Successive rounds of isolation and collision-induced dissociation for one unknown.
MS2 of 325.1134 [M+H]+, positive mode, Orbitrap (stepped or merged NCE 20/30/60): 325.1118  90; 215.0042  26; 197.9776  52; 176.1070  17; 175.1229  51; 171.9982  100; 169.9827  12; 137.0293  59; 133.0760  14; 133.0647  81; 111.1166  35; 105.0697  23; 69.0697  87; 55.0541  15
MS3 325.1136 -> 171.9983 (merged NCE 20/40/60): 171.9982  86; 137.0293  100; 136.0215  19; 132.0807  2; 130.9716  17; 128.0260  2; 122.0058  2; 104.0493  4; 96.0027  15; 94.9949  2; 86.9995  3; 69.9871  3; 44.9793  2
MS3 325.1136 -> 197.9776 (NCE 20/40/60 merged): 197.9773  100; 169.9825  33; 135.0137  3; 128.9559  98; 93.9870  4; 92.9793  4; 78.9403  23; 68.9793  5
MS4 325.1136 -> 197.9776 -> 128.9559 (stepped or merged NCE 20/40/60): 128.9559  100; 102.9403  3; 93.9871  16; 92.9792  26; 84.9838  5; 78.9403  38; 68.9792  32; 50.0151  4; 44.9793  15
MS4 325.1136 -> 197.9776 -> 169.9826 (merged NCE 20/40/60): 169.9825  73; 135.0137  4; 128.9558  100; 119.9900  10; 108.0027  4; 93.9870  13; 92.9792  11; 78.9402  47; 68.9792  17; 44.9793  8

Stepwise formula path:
C16H22ClN2OS+ -(C9H15NO)-> C7H7ClNS+
C16H22ClN2OS+ -(C8H17N)-> C8H5ClNOS+ -(CO)-> C7H5ClNS+
- Assigned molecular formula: C16H21ClN2OS
- Structure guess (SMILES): CC1CCCC(NC(=O)c2cc3sc(Cl)cc3n2C)C1C
